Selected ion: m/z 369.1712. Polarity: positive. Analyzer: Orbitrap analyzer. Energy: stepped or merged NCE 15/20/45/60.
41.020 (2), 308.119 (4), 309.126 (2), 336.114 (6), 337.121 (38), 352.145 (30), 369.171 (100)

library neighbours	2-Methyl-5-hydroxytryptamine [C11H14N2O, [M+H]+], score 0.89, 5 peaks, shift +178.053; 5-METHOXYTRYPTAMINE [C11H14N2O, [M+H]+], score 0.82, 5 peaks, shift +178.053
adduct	[M+H]+
candidate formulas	C23H20N4O (+0.6 ppm), C17H27F3O3S (+1.7 ppm), C15H30ClN2O4P (+2.0 ppm), C12H22F6N4O2 (-2.1 ppm); 39 CHNOPSFCl formulas within 5 ppm
formula	C23H20N4O
smiles	Cc1ccc(Nc2c(C(N)=O)cnc3cc(-c4ccncc4)ccc23)cc1C
name	cFMS Receptor Inhibitor II
